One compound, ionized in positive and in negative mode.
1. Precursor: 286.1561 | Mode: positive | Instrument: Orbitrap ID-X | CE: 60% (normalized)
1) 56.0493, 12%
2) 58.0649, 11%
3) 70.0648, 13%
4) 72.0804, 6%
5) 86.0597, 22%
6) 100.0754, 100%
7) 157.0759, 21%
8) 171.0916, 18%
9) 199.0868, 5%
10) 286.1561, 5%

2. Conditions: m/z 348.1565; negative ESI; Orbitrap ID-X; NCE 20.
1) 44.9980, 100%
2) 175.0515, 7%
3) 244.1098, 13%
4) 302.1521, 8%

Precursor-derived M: 303.1594 from 286.1561 as [M+H-H2O]+, 303.1583 from 348.1565 as [M+HCOO]-.
Formula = C16H21N3O3
Fragments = from the [M+H-H2O]+ precursor, 171.0916 C11H11N2+, 157.0759 C10H9N2+, 100.0754 C5H10NO+, 86.0597 C4H8NO+, 70.0648 C4H8N+
Smiles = c1cccc2nc(C(O)CC)n(CC(=O)N3CCOCC3)c12
